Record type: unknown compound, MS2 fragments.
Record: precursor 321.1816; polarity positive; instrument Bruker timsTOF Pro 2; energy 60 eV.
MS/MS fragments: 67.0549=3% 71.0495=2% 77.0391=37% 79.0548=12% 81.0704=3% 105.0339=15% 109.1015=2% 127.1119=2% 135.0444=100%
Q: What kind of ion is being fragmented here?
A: [M+H]+
Q: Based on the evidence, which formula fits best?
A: C17H24N2O4
Q: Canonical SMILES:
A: O=C(NCCCC1CCCCO1)NCc1ccc2c(c1)OCO2
